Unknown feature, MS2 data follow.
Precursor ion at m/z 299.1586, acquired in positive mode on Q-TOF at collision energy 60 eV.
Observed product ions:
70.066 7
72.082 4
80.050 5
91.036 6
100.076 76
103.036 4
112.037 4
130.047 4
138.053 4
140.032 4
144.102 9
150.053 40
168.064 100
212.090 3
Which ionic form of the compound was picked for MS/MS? [M+H]+. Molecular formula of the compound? C12H21F3N2O3. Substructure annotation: alcohol, tertiary amine, morpholine, pyrrolidine, trifluoromethyl. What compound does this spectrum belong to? 1-[2-hydroxy-3-(morpholin-4-yl)propyl]-3-(trifluoromethyl)pyrrolidin-3-ol. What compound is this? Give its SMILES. OC(CN1CCOCC1)CN1CCC(O)(C(F)(F)F)C1.
